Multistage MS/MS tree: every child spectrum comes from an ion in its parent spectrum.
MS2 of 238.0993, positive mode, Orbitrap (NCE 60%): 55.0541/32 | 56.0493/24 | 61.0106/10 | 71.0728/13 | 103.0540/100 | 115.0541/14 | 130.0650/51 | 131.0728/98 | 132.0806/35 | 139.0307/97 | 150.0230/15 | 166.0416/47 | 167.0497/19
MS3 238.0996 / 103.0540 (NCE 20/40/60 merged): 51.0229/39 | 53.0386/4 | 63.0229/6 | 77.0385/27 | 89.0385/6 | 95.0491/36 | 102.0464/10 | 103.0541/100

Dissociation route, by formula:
C13H17ClNO+, minus C5H10ClNO gives C8H7+
Adduct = [M+H-H2O]+
Formula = C13H18ClNO2
Class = Organic oxygen compounds > Organooxygen compounds > Carbonyl compounds
Name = hydroxybupropion
Smiles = CC(NC(C)(C)CO)C(=O)c1cccc(Cl)c1
